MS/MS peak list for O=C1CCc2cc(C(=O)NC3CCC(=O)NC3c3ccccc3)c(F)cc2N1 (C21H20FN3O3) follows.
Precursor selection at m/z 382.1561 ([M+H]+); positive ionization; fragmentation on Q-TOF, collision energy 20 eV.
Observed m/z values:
192.046 100
382.157 81
173.108 47
174.092 41
175.075 8
365.130 7
209.072 6
CCS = 199.4
